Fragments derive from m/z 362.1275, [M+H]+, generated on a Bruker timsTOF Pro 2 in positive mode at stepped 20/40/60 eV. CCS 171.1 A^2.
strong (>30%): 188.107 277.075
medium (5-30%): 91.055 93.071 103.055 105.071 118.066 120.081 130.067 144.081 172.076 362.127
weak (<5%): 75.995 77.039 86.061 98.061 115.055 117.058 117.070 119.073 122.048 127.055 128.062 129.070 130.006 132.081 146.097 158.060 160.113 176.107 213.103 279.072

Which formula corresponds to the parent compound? C18H20ClN3O3
Propose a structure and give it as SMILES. Cc1noc(Cl)c1CC(=O)NCc1ccc(CN2CCCC2=O)cc1
